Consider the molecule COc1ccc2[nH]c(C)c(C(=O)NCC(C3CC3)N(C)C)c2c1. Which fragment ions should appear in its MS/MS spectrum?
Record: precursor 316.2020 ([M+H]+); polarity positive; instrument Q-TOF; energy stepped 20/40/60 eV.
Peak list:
117.058/10% <C8H7N+>;129.139/2% <C7H17N2+>;145.053/20% <C9H7NO+>;160.076/6% <C10H10NO+>;173.048/25% <C10H7NO2+>;188.071/100% <C11H10NO2+>;271.145/29% <C16H19N2O2+>;316.202/9% <C18H26N3O2+>
